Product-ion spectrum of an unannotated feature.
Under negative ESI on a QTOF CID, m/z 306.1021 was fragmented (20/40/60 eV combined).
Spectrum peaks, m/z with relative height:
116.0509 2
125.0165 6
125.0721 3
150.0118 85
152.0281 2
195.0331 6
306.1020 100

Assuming [M-H]-, what neutral mass results? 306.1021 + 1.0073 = 307.1094 Da.
42 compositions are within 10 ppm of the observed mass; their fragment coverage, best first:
C8H18ClN9S -0.2 ppm, 100%
C15H18ClN3O2 +2.0 ppm, 100%
C16H13N5O2 +8.0 ppm, 100%
The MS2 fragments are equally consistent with C15H18ClN3O2 and with C16H13N5O2; C15H18ClN3O2 is the formula (+2.0 ppm, RDBE 8).
Diagnostic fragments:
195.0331 C9H8ClN2O-, loss of C6H9NO
150.0118 C8H5ClN-, loss of C7H12N2O2
125.0165 C7H6Cl-, loss of C8H11N3O2
Here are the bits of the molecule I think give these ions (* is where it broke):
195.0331 *NC(=O)N1Cc2ccc(Cl)cc2C1
150.0118 *N1Cc2ccc(Cl)cc2C1
Note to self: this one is CCN1CC(NC(=O)N2Cc3ccc(Cl)cc3C2)CC1=O, C15H18ClN3O2.
Isomers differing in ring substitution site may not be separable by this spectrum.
